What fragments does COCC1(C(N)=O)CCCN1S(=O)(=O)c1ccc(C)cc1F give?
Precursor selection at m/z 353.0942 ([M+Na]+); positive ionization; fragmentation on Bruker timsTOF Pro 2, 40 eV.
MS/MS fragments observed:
91.054 3
118.061 3
125.059 7
135.053 100
136.061 4
136.063 4
136.074 22
179.081 18
182.080 2
186.065 3
222.155 3
235.111 3
353.097 14
Ion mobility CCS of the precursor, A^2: 175.7
